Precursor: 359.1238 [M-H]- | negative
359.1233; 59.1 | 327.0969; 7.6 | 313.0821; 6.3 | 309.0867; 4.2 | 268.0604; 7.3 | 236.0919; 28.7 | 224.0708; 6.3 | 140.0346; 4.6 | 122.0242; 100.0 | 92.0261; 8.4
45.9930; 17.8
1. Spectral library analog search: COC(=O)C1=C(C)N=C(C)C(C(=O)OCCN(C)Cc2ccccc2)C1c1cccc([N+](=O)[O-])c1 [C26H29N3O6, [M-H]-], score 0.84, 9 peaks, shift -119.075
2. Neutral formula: C18H20N2O6
3. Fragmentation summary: 236.0919 C12H14NO4-; 122.0242 C6H4NO2-; 45.9930 NO2-
4. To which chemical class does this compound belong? Pyridines and derivatives / Hydropyridines
5. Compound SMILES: CCOC(=O)C1=C(C)NC(C)=C(C(=O)OC)C1c1cccc([N+](=O)[O-])c1
6. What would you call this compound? nitrendipine
7. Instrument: Orbitrap ID-X
8. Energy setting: NCE 20
